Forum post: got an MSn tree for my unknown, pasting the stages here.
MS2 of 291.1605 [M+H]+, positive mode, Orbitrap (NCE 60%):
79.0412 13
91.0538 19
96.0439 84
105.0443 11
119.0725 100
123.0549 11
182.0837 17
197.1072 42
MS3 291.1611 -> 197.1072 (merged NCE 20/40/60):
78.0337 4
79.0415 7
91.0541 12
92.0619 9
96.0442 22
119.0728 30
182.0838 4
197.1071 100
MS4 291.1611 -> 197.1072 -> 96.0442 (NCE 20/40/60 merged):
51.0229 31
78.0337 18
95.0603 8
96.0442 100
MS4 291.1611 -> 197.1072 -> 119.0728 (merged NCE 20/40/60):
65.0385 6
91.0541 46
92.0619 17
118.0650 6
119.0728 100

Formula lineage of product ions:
C18H19N4+ -(C5H6N2)-> C13H13N2+ -(C5H4N)-> C8H9N+
1. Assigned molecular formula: C18H18N4
2. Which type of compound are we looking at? Benzylamines
3. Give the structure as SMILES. c1ccc(NCc2ccc(CNc3ccccn3)cc2)nc1
